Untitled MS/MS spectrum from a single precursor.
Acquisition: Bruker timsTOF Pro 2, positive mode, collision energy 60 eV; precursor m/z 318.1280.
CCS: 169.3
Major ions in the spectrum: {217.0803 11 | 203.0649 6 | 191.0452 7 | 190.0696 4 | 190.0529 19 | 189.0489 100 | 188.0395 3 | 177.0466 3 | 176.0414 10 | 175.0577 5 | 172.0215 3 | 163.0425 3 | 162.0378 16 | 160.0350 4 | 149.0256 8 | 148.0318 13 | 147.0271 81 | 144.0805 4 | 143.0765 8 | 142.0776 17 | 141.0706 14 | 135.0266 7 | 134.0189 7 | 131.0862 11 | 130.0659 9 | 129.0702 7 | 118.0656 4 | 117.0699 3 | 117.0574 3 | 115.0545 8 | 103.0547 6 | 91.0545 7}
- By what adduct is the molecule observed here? [M+H]+
- What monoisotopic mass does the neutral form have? 317.1198
- Precursor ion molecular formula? C16H20N3O2S+
- Which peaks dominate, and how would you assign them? 217.0803 C12H13N2S+; 189.0489 C10H9N2S+; 176.0414 C9H8N2S+; 162.0378 C9H8NS+; 130.0659 C9H8N+
- What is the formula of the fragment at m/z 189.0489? C10H9N2S+
- Loss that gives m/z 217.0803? C4H7NO2
- Any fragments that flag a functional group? 91.0545 = benzyl/tropylium
- Deduce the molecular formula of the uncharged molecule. C16H19N3O2S
- Count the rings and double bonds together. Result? 9
- What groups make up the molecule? amide, benzene ring, thiazole
- What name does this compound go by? N-{3-[4-(2-acetamido-1,3-thiazol-4-yl)phenyl]propyl}acetamide
- Molecular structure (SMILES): CC(=O)NCCCc1ccc(-c2csc(NC(C)=O)n2)cc1
